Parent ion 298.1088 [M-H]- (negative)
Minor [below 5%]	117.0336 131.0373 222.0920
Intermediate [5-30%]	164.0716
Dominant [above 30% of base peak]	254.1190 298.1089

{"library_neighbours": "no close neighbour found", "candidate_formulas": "C17H17NO4 (+1.1 ppm), C14H18FNO5 (-2.8 ppm), C11H22ClNO6 (+8.4 ppm); 33 CHNOPSFCl formulas within 10 ppm", "formula": "C17H17NO4", "fragments": "254.1190 C16H16NO2-; 164.0716 C9H10NO2-; 131.0373 C8H5NO-", "groups": "carboxylic acid; amide; methoxy; benzene ring", "smiles": "COC(C(=O)NCc1ccc(C(=O)O)cc1)c1ccccc1", "instrument": "Bruker timsTOF Pro 2", "collision_energy": "20/40/60 eV combined", "ccs": "185.1"}
